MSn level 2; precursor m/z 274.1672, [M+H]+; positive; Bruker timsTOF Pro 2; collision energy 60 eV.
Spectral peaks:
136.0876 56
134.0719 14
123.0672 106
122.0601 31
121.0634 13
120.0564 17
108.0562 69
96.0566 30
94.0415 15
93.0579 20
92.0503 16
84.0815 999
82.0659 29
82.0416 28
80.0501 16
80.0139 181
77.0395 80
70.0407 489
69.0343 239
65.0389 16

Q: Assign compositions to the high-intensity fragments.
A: 136.0876 C7H10N3+; 123.0672 C5H7N4+; 122.0601 C7H8NO+; 108.0562 C5H6N3+; 84.0815 C5H10N+; 80.0139 C4H2NO+; 77.0395 C6H5+; 70.0407 C2H4N3+
Q: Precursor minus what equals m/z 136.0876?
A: C7H10N2O
Q: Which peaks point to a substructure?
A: 84.0815 = tetrahydropyridinium (piperidine type)
Q: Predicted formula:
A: C14H19N5O
Q: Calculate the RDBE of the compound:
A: 8
Q: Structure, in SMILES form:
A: c1nc(C2CCCCN2Cc2cnoc2C2CC2)n[nH]1
